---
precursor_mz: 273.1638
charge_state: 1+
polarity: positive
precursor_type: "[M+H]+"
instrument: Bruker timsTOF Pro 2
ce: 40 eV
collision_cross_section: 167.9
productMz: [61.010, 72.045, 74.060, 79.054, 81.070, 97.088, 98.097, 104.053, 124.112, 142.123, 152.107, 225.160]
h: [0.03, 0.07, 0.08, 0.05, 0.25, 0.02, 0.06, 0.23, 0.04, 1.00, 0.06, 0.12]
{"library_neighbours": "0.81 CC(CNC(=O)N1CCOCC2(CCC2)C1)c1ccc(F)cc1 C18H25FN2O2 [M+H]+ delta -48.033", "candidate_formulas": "C13H21F5 (+0.7 ppm), C13H24N2O2S (+2.5 ppm), C8H19F3N6O (-2.6 ppm), C14H25O3P (+8.8 ppm); 11 CHNOPSFCl formulas within 10 ppm", "formula": "C13H24N2O2S", "name": "(2S)-2-amino-4-(methylsulfanyl)-1-{6-oxa-9-azaspiro[4.5]decan-9-yl}butan-1-one", "smiles": "CSCCC(N)C(=O)N1CCOC2(CCCC2)C1"}
